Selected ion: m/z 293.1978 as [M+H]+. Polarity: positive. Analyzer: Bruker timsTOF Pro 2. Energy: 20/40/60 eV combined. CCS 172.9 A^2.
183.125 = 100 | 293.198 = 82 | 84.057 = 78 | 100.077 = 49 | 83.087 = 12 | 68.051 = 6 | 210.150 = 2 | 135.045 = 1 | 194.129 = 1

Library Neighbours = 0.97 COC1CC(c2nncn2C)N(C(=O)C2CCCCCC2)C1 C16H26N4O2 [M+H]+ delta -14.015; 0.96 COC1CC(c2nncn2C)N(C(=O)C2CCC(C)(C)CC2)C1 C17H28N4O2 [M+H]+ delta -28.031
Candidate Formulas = C8H24N10S (-0.3 ppm), C12H25FN4O3 (-1.9 ppm), C15H24N4O2 (+2.0 ppm), C8H21FN10O (+7.3 ppm), C12H28N4O2S (-9.5 ppm); 10 CHNOPSFCl formulas within 10 ppm
Formula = C15H24N4O2
Fragments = 183.125 C8H15N4O+; 100.077 C5H10NO+; 84.057 C3H6N3+
Smiles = c1nnc(C2CC(OC)CN2C(=O)C2CCCCC2)n1C
